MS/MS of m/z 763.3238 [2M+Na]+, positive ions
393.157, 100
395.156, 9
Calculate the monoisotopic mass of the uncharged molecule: 370.1675. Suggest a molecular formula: C16H26N4O4S. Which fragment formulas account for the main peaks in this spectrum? 393.157 C16H26N4NaO4S+. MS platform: Bruker timsTOF Pro 2. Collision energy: 60 eV. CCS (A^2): 260.4.
